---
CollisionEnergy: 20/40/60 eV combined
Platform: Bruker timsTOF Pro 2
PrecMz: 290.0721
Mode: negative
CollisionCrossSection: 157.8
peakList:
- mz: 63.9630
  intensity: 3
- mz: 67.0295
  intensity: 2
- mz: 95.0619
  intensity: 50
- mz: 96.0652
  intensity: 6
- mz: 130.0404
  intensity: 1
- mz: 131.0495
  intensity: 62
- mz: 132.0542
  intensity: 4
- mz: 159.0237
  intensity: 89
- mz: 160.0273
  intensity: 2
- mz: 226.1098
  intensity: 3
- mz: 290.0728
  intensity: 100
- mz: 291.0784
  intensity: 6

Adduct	[M-H]-
Neutral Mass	291.0790
Precursor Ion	C12H12N5O2S-
Fragments	159.0237 C5H7N2O2S-, 95.0619 C5H7N2-
Formula	C12H13N5O2S
Rdbe	9
Groups	aniline nitrogen; sulfonamide; benzene ring; imidazole
Smiles	c1c(S(=O)(=O)Nc2cccc3[nH]cnc23)ncn1CC
Name	N-(1H-1,3-benzodiazol-4-yl)-1-ethyl-1H-imidazole-4-sulfonamide
